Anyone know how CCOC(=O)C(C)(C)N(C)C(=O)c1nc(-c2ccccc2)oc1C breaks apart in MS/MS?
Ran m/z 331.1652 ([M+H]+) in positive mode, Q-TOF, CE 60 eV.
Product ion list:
[116.0500, 100%] | [144.0448, 26%] | [89.0387, 12%] | [186.0551, 6%] | [158.0604, 4%] | [77.0387, 2%]
Collision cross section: 180.6
